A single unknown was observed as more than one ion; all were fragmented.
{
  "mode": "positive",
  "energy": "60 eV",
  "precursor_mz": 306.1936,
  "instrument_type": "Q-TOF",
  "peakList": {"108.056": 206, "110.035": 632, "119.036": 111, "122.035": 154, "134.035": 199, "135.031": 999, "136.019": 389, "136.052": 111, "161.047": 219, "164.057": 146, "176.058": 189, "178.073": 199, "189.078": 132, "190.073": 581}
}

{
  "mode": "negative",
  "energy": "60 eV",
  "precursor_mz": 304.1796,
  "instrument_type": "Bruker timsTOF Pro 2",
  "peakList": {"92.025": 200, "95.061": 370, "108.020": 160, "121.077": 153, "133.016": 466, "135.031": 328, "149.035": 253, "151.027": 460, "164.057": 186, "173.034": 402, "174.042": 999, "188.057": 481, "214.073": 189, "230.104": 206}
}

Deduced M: 305.1863 from 306.1936 as [M+H]+, 305.1869 from 304.1796 as [M-H]-.
1. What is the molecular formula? C15H23N5O2
2. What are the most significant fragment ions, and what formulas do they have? from the [M-H]- precursor, 230.104 C11H12N5O-; 188.057 C8H6N5O-; 174.042 C7H4N5O-; 135.031 C5H3N4O-; 133.016 C5HN4O-
3. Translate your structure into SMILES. CC1(C)CN(c2nc3c(cnn3C(C)(C)C)c(=O)[nH]2)CCO1
